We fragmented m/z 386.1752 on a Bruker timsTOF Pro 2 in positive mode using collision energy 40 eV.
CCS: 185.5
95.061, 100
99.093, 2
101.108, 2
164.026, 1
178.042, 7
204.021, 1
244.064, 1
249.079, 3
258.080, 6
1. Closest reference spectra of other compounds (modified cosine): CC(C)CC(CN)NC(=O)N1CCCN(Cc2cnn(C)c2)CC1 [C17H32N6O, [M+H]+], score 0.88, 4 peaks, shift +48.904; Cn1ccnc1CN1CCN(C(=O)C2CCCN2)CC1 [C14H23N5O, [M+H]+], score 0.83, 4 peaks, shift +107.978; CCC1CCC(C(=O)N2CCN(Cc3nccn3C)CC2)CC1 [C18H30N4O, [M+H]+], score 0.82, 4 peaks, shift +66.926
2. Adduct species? [M+H]+
3. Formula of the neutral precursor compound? C20H24ClN5O
4. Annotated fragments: 258.080 C14H13ClN3+; 95.061 C5H7N2+
5. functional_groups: amide, tertiary amine, benzene ring, indole, pyrazole, aryl chloride
6. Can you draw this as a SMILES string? Cn1cc(CN2CCCN(C(=O)Cc3c[nH]c4ccc(Cl)cc34)CC2)cn1
7. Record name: 2-(5-chloro-1H-indol-3-yl)-1-{4-[(1-methyl-1H-pyrazol-4-yl)methyl]-1,4-diazepan-1-yl}ethan-1-one
